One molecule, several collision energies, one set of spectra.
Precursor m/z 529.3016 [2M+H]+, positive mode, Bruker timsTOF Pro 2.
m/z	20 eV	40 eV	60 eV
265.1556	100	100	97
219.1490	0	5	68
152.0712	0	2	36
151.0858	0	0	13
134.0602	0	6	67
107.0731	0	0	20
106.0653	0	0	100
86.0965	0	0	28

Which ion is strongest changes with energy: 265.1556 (C14H21N2O3+) at the low end, 106.0653 (C7H8N+) at the high end.
FORMULA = C14H20N2O3
SMILES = CC(C(=O)NC(C(=O)O)C(C)CC)c1cccnc1
